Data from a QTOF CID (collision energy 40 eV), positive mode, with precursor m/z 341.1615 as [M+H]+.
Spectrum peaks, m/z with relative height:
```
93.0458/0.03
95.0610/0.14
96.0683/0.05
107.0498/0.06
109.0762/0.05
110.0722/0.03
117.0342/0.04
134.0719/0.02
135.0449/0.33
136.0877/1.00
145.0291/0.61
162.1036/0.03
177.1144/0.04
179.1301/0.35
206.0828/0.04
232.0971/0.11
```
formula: C18H20N4O3
smiles: c1cc(CC(=O)N2CCN(c3nccnc3C)CC2)ccc1C(=O)O
